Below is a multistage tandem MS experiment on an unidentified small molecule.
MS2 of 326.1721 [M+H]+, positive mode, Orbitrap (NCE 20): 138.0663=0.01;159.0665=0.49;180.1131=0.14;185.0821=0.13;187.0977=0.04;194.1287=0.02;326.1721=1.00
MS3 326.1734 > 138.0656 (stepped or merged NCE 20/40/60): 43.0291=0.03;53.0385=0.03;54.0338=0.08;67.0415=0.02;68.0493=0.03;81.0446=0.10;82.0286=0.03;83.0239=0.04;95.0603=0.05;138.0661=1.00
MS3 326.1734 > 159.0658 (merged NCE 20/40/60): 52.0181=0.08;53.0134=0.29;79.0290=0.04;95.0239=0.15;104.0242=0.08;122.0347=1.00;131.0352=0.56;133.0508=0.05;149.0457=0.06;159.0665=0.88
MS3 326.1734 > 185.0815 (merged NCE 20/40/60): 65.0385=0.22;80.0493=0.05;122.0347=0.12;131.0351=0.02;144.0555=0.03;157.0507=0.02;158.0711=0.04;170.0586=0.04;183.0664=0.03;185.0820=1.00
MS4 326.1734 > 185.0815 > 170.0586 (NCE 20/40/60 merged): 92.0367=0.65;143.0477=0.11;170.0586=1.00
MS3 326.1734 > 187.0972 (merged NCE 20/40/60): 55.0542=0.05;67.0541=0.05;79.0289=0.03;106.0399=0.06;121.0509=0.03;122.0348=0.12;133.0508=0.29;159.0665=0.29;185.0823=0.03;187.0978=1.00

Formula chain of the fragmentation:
C16H20N7O+ -(C10H12N4)-> C6H8N3O+
C16H20N7O+ -(C8H13N3O)-> C8H7N4+
C16H20N7O+ -(C6H11N3O)-> C10H9N4+ -(CH3)-> C9H6N4+
C16H20N7O+ -(C6H9N3O)-> C10H11N4+
Question: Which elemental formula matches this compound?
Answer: C16H19N7O
Question: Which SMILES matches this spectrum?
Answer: Cn1nc(C2CCN(c3nccc(C#N)n3)CC2)n(C2CC2)c1=O
Question: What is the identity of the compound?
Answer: 2-[4-(4-cyclopropyl-1-methyl-5-oxo-4,5-dihydro-1H-1,2,4-triazol-3-yl)piperidin-1-yl]pyrimidine-4-carbonitrile
